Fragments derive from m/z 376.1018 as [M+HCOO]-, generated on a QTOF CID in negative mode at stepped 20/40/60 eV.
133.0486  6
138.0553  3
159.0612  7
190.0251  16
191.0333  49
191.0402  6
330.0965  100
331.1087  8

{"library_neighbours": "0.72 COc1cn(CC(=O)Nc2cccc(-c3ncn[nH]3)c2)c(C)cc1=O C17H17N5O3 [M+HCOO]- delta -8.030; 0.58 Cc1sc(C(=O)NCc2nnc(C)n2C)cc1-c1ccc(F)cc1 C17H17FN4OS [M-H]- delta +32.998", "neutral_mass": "331.1042", "formula": "C18H18FNO2S", "fragments": "330.0965 C18H17FNO2S-; 191.0333 C11H8FS-; 190.0251 C11H7FS-", "groups": "amide, alcohol, benzene ring, thiophene, aryl fluoride", "smiles": "Cc1sc(C(=O)NC2C=CC(CO)C2)cc1-c1ccc(F)cc1", "name": "4-(4-fluorophenyl)-N-[(1S,4R)-4-(hydroxymethyl)cyclopent-2-en-1-yl]-5-methylthiophene-2-carboxamide"}
